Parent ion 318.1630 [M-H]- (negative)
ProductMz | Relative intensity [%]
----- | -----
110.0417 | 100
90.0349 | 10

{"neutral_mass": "319.1696", "formula": "C17H22FN3O2", "smiles": "O=C(Nc1ccc(F)cc1)C1CCN(C(=O)N2CCCC2)CC1", "instrument": "Bruker timsTOF Pro 2", "collision_energy": "60 eV", "ccs": "184.4"}
